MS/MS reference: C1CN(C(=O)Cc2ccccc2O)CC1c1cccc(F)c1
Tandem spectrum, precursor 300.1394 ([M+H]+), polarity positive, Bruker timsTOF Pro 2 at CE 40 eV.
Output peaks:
strong (>30%): 107.0501
medium (5-30%): 77.0399 79.0557 109.0462 135.0451 149.0771 166.1035
weak (<5%): 300.1411
CCS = 170.6
